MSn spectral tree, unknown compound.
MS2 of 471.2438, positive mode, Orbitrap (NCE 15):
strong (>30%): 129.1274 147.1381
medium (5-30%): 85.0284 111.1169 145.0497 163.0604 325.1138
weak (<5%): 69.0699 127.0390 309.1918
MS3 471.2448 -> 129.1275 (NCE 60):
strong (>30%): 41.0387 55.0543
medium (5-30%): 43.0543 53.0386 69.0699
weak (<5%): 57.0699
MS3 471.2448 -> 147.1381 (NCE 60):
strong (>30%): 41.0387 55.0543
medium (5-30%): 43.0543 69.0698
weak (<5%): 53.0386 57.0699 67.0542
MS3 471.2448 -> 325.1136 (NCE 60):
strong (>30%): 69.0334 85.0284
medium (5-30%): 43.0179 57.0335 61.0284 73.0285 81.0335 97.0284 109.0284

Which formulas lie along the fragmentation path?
C20H39O12+ -(C12H22O11)-> C8H17O+
C20H39O12+ -(C12H20O10)-> C8H19O2+
C20H39O12+ -(C8H18O2)-> C12H21O10+
ADDUCT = [M+H]+
FORMULA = C20H38O12
CLASS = Fatty Acyls / Fatty acyl glycosides
SMILES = CC(C)CCC(O)CCOC1OC(CO)C(O)C(O)C1OC1OC(CO)C(O)C(O)C1O
